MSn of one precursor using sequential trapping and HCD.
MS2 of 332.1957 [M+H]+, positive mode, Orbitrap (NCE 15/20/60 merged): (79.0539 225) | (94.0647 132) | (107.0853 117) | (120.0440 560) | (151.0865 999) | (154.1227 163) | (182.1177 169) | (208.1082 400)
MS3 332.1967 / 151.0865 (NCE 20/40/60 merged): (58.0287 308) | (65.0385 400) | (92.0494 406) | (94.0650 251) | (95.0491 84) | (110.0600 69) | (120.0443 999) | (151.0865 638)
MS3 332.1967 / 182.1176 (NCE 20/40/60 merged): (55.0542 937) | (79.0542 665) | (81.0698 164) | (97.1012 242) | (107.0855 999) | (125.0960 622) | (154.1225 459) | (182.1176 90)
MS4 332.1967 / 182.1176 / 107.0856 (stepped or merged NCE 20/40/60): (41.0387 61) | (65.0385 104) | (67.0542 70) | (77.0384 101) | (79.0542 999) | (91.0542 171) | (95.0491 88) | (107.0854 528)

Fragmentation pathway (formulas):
C18H26N3O3+, minus C10H15NO2 gives C8H11N2O+
C18H26N3O3+, minus C8H10N2O gives C10H16NO2+, minus C2H5NO2 gives C8H11+
- Empirical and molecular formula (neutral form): C18H25N3O3
- Structure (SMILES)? CNC(=O)c1ccc(NC(=O)CNC(=O)CCC2CCCC2)cc1
